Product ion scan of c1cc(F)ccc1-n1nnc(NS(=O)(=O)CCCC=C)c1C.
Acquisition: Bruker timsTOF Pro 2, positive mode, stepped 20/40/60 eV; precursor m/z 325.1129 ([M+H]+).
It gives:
mass RelativeIntensity
325.1134 603
261.1520 36
239.0406 42
193.0889 179
192.0814 236
163.0672 145
162.0598 23
150.0591 21
149.0633 27
148.0565 51
136.0565 1000
122.0407 48
95.0298 237
75.0238 29
CCS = 175.2
